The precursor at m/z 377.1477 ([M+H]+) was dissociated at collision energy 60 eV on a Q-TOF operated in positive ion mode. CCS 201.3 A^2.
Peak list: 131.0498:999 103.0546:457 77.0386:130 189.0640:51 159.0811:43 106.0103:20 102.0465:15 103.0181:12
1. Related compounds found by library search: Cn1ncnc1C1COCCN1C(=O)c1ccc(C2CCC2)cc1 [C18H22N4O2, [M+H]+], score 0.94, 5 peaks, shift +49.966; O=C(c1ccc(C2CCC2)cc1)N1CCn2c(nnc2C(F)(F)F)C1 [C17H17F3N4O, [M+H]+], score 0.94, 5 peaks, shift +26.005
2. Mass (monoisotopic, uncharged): 376.1399
3. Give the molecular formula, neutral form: C20H19F3N2O2
4. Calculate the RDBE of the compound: 11
5. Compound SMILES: O=C(NCC(F)(F)F)c1ccc(NC(=O)c2ccc(C3CCC3)cc2)cc1
